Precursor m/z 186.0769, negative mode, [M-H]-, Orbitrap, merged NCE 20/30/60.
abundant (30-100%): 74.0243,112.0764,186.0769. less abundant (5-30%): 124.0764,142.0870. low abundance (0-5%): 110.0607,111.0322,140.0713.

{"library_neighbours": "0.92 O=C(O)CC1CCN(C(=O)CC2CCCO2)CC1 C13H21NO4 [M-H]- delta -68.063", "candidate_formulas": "C8H13NO4 (-1.5 ppm)", "formula": "C8H13NO4", "diagnostic_ions": "74.0243 = glycinate", "groups": "carboxylic acid; amide", "smiles": "O=C(O)CNC(=O)C1CCOCC1"}
